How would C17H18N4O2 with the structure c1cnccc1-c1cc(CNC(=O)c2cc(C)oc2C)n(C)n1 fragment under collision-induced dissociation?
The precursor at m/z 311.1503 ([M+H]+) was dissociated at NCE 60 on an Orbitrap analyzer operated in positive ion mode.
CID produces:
pk 117.057 3
pk 160.087 13
pk 172.087 100
pk 173.095 14
pk 187.098 8
pk 189.113 9
pk 215.093 27
pk 311.150 22
